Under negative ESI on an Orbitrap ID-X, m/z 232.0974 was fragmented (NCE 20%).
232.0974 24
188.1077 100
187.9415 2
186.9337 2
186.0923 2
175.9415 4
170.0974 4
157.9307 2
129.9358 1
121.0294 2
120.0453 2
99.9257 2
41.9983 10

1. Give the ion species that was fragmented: [M-H]-
2. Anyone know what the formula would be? C13H15NO3
3. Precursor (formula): C13H14NO3-
4. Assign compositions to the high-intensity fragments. 188.1077 C12H14NO-, 170.0974 C12H12N-, 41.9983 CNO-
5. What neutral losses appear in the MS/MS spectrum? CO2 (carbon dioxide) to 188.1077
6. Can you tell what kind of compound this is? Organic acids and derivatives / Carboxylic acids and derivatives
7. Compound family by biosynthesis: Alkaloids; Pseudoalkaloids; Isoindole alkaloids
8. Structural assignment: CC(C)C(C(=O)O)N1Cc2ccccc2C1=O
9. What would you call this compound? (2R)-3-methyl-2-(1-oxo-2,3-dihydro-1H-isoindol-2-yl)butanoic acid
10. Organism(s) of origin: Hericium erinaceus
